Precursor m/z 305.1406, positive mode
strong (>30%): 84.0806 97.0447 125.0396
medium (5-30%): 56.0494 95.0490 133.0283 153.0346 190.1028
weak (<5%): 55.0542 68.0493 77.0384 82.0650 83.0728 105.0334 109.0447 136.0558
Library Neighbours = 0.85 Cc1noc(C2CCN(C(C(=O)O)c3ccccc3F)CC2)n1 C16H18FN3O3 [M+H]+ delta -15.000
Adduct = [M+H]+
Formula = C15H17FN4O2
Fragments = 190.1028 C12H13FN+; 153.0346 C8H6FO2+; 133.0283 C8H5O2+; 125.0396 C7H6FO+; 109.0447 C7H6F+; 97.0447 C6H6F+; 84.0806 C5H10N+; 56.0494 C3H6N+
Smiles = O=C(O)C(c1ccccc1F)N1CCCC(n2cncn2)C1
Instrument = Orbitrap ID-X
Collision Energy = 60% (normalized)
